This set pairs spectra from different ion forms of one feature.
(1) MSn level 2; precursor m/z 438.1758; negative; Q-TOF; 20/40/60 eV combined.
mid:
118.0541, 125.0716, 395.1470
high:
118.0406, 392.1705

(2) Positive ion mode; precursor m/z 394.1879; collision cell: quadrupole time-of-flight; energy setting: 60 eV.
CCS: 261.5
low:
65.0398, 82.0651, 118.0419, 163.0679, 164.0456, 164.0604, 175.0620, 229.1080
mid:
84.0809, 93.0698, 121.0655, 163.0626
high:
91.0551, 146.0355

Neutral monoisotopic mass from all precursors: 393.1776 from 438.1758 as [M+HCOO]-; 393.1806 from 394.1879 as [M+H]+.
Elemental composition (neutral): C21H23N5O3
Assign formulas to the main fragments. from the [M+HCOO]- precursor, 392.1705 C21H22N5O3-; 125.0716 C6H9N2O-; 118.0541 C7H6N2-; 118.0406 C6H4N3-
Translate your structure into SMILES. COc1ccccc1CC(=O)N1CCC(NC(=O)c2cn3cccnc3n2)CC1
